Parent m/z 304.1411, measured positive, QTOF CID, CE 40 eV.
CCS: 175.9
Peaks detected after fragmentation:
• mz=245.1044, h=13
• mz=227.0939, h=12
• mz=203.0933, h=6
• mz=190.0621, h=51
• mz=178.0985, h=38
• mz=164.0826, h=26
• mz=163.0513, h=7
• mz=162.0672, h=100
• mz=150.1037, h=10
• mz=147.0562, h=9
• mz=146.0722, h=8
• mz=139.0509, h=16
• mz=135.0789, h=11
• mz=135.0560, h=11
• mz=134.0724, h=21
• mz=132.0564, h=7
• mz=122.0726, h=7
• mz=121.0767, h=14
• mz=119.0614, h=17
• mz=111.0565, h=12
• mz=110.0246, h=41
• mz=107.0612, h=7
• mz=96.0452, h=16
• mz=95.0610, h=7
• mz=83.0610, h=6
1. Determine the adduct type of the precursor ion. [M+H]+
2. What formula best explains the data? C14H17N5O3
3. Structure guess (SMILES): Cc1cc(C(=O)NC2CC(=O)N(C)C2c2ccnn2C)no1
